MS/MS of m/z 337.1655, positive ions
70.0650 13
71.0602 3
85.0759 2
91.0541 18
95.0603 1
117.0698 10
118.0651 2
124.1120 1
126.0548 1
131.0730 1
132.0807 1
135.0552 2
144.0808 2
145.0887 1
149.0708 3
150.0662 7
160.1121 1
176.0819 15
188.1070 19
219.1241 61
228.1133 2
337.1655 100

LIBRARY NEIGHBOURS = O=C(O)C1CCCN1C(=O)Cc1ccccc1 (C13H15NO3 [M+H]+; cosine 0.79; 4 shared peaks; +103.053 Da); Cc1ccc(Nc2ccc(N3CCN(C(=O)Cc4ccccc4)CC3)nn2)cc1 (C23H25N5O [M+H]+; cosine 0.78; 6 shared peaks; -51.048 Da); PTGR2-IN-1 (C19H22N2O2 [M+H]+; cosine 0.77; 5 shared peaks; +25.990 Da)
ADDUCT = [M+H]+
CANDIDATE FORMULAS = C11H21F5N4O2 (-0.7 ppm), C19H20N4O2 (-1.2 ppm), C12H25F4N2O2P (-2.2 ppm), C12H17FN10O (+3.4 ppm); 22 CHNOPSFCl formulas within 5 ppm
FORMULA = C19H20N4O2
SMILES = Cc1ccc2oc(N3CCN(C(=O)Cc4ccccc4)CC3)nc2n1
INSTRUMENT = Orbitrap ID-X
COLLISION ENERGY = stepped or merged NCE 20/45/60
